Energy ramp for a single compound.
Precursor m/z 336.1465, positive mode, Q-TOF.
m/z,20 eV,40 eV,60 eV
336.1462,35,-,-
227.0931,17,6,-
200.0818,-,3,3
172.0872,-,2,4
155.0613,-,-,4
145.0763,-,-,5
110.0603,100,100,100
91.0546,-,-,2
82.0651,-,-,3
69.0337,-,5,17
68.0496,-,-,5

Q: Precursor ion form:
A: [M+H]+
Q: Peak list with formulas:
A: 227.0931 C12H11N4O+; 110.0603 C6H8NO+
Q: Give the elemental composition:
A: C18H17N5O2
Q: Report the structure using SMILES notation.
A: Cc1ccccc1-n1ncc2c(=O)n(Cc3nc(C)c(C)o3)cnc21
